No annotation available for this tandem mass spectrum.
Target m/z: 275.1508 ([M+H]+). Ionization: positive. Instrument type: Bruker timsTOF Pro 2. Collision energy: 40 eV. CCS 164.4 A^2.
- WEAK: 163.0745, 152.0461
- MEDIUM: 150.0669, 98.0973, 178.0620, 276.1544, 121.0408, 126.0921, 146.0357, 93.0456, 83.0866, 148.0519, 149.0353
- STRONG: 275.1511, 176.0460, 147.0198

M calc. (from [M+H]+): 275.1508 - 1.0073 = 274.1435 Da
Mass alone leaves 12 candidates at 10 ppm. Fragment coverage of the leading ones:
C14H18N4O2 +2.0 ppm, 95%
C11H22ClF3N2 +4.2 ppm, 41%
C9H19ClN8 +5.1 ppm, 76%
C9H18F4N4O +6.7 ppm, 39%
Under C14H18N4O2, m/z 126.0921 reads as C7H12NO+; under C9H19ClN8 it has no valid formula.
C14H18N4O2 explains the most fragment signal, so it is taken as the formula (+2.0 ppm, 8 rings plus double bonds).
Reading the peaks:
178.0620 C8H8N3O2+, loss of C6H11N
176.0460 C8H6N3O2+, loss of C6H13N
150.0669 C7H8N3O+, loss of C7H11NO
147.0198 C7H3N2O2+, loss of C7H16N2
146.0357 C7H4N3O+, loss of C7H15NO
126.0921 C7H12NO+, loss of C7H7N3O
98.0973 C6H12N+, loss of C8H7N3O2
Likely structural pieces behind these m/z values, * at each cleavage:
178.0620 *C(=O)c1cnc2ccc(OC)nn12
176.0460 *C(=O)c1cnc2ccc(OC)nn12
150.0669 *c1cnc2ccc(OC)nn12
146.0357 *c1cnc2ccc(OC)nn12
Spectrum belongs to 1-{6-methoxyimidazo[1,2-b]pyridazine-3-carbonyl}azepane (C14H18N4O2); structure given as COc1ccc2ncc(C(=O)N3CCCCCC3)n2n1.
